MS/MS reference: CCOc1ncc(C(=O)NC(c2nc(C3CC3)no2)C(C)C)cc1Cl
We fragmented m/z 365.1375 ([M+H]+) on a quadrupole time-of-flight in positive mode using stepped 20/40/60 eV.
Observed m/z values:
365.1381:5[C17H22ClN4O3+] 184.0170:99[C8H7ClNO2+] 155.9855:100[C6H3ClNO2+] 127.9904:24[C5H3ClNO+] 99.9956:4[C4H3ClN+] 72.9850:13
Collision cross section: 192.1
